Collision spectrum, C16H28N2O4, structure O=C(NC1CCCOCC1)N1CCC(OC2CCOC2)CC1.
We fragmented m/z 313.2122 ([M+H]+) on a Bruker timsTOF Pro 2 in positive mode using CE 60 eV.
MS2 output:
84.081;100 C5H10N+,71.050;13 C4H7O+,81.071;12 C6H9+,79.055;12 C6H7+,82.066;9 C5H8N+,67.055;6 C5H7+,128.070;4 C6H10NO2+,77.039;3 C6H5+,69.034;2 C4H5O+
